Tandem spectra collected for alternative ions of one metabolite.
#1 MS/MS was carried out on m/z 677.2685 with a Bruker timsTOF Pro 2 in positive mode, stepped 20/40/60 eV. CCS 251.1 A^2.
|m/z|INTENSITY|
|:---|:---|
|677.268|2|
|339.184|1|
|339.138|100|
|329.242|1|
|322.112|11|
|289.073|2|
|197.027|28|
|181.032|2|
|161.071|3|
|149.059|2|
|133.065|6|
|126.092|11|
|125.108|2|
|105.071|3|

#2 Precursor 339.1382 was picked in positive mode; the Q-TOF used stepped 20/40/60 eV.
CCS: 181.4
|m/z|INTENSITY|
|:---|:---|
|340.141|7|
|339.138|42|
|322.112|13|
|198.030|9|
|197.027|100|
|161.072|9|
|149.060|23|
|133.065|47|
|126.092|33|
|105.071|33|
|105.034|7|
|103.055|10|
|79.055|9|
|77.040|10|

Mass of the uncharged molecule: 338.1306 from 677.2685 as [2M+H]+; 338.1309 from 339.1382 as [M+H]+.
Which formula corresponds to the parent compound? C16H22N2O4S. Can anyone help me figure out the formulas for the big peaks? from the [M+H]+ precursor, 322.112 C16H20NO4S+; 197.027 C9H9O3S+; 133.065 C9H9O+; 126.092 C7H12NO+; 105.071 C8H9+. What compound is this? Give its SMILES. CC1(C)NC(=O)CCC1NS(=O)(=O)c1ccc2c(c1)CCCO2.
